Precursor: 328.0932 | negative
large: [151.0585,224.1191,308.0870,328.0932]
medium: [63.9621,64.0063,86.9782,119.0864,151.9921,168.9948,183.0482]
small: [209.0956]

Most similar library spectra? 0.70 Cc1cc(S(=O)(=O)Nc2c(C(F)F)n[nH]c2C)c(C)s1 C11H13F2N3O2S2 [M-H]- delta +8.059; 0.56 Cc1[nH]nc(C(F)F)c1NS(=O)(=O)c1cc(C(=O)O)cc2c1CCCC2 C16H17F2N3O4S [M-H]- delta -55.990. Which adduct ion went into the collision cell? [M-H]-. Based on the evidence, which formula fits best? C14H17F2N3O2S. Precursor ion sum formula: C14H16F2N3O2S-. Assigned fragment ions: 308.0870 C14H15FN3O2S-, 183.0482 C9H11O2S-, 168.9948 C5H3N3O2S-, 119.0864 C9H11-, 63.9621 O2S-. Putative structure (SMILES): Cc1cc(C)c(S(=O)(=O)Nc2c(C(F)F)n[nH]c2C)c(C)c1. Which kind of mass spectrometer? Orbitrap ID-X, MSn scans merged into one pseudo-MS2. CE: NCE 20/30/40/60 merged.
